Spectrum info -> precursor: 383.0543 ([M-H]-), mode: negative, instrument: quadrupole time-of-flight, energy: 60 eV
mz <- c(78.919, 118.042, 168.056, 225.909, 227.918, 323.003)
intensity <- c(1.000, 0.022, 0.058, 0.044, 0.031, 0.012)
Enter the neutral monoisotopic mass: 384.0619. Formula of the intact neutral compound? C15H21BrN4OS. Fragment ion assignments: 225.909 C6HBrN3S-; 78.919 Br-. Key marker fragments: 78.919 = bromide. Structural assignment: COCCN1CCC(CNc2ncnc3cc(Br)sc23)CC1.
